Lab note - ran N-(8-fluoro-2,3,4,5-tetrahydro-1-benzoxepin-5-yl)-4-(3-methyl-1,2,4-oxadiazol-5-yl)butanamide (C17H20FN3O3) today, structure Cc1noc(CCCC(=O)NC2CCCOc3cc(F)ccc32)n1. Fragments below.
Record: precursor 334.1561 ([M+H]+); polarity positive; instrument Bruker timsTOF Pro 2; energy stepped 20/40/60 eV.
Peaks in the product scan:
109.0454 33 C7H6F+
115.0547 2 C9H7+
117.0707 3
125.0402 22 C7H6FO+
137.0766 10 C9H10F+
150.0479 4
153.0664 9 C7H9N2O2+
165.0717 100 C10H10FO+
170.0929 6 C7H12N3O2+
